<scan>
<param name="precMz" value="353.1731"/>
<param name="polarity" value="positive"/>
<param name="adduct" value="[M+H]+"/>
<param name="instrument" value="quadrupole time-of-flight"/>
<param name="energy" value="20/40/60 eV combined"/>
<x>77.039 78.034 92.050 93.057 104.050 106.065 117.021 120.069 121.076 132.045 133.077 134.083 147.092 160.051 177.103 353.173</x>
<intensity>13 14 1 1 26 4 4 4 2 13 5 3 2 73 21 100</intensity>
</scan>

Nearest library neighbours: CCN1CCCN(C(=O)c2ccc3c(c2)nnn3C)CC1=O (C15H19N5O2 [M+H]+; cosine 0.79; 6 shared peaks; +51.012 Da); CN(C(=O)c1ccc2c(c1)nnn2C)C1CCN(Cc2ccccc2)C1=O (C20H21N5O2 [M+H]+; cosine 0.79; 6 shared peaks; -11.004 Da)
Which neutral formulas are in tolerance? C20H23F3O2 (+2.3 ppm), C18H20N6O2 (+3.0 ppm), C14H25F5O4 (-4.2 ppm), C15H26F2N2O3S (+7.4 ppm), C23H20N4 (-8.4 ppm); 57 CHNOPSFCl formulas within 10 ppm
Composition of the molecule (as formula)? C18H20N6O2
Annotate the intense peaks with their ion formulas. 177.103 C10H13N2O+; 160.051 C8H6N3O+; 104.050 C7H6N+
What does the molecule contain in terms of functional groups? amide; benzene ring; pyridine; morpholine
Inferred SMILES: Cn1nnc2ccc(C(=O)NCc3cccc(N4CCOCC4)n3)cc21
Record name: 1-methyl-N-{[6-(morpholin-4-yl)pyridin-2-yl]methyl}-1H-1,2,3-benzotriazole-6-carboxamide
